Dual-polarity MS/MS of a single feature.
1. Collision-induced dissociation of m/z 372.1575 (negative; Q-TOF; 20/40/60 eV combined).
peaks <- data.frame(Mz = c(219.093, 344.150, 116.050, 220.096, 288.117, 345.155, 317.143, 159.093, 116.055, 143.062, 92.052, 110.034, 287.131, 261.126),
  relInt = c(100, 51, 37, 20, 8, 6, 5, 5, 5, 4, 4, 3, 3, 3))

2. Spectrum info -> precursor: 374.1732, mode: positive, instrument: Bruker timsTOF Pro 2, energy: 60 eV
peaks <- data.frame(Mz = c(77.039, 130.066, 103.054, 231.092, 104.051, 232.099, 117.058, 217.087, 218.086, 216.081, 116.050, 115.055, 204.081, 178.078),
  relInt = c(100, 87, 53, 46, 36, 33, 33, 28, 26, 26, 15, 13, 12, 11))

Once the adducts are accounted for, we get 373.1648 from 372.1575 as [M-H]-, 373.1659 from 374.1732 as [M+H]+.
Suggest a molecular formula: C20H19N7O
Assigned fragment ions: from the [M+H]+ precursor, 232.099 C16H12N2+; 231.092 C16H11N2+; 218.086 C15H10N2+; 216.081 C16H10N+; 77.039 C6H5+
Which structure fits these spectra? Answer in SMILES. CN(Cc1cn(-c2ccccc2)nc1-c1ccccc1)C(=O)Cn1cnnn1
Molecule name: N-[(1,3-diphenyl-1H-pyrazol-4-yl)methyl]-N-methyl-2-(1H-1,2,3,4-tetrazol-1-yl)acetamide
